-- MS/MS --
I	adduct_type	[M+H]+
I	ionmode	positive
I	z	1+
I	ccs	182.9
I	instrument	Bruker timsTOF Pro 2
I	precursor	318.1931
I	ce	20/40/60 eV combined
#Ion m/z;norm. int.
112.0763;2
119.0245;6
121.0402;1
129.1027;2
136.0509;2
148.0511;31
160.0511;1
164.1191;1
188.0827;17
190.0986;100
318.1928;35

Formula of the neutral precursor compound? C16H23N5O2. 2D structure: C(=O)(Nc1ccc(N2CCCC2)nc1)N1CCC(C(N)=O)CC1.
